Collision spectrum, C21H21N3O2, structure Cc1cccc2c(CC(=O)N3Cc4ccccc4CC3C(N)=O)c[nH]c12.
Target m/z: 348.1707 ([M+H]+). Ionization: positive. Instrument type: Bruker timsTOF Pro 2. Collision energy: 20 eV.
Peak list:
132.0816; 51 C9H10N+
303.1062; 5
303.1505; 100 C20H19N2O+
331.1481; 15 C21H19N2O2+
